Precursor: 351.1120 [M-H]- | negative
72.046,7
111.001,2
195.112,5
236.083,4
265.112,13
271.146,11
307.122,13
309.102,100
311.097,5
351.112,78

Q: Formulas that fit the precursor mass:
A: C14H24O8S (+0.2 ppm), C17H27Cl2FS (-0.5 ppm), C17H21ClN2O4 (+0.8 ppm), C20H20ClF3 (-3.7 ppm), C18H22ClFN2S (+4.7 ppm); 88 CHNOPSFCl formulas within 10 ppm
Q: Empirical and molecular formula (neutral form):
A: C17H21ClN2O4
Q: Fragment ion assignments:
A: 309.102 C15H18ClN2O3-, 307.122 C16H20ClN2O2-, 265.112 C14H18ClN2O-
Q: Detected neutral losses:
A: C2H2O (ketene) to 309.102, CO2 (carbon dioxide) to 307.122
Q: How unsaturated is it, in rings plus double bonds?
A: 8
Q: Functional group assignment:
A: carboxylic acid, amide, benzene ring, aryl chloride
Q: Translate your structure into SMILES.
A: CC(=O)N(CC(=O)O)C1CCCN(C(=O)c2cccc(Cl)c2)CC1
Q: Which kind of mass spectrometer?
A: Bruker timsTOF Pro 2
Q: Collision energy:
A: 20/40/60 eV combined
Q: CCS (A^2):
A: 182.4
